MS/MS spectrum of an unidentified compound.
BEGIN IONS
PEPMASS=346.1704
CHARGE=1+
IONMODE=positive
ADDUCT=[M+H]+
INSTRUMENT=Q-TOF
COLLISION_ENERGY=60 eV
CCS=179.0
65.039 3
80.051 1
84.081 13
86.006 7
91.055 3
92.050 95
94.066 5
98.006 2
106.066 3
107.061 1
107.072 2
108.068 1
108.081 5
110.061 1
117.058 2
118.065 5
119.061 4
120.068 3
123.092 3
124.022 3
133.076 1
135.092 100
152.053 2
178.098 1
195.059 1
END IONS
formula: C17H23N5OS
smiles: CN(C)c1ncccc1CNC(=O)N1CCCCC1c1nccs1
